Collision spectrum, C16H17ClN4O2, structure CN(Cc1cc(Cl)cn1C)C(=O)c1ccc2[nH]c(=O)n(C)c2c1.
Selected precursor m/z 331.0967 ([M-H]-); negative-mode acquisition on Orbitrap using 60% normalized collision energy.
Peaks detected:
strong (>30%): 202.061 146.048
medium (5-30%): 149.035 187.038 160.064 163.014 135.019 162.043 41.998
weak (<5%): 107.025 122.048
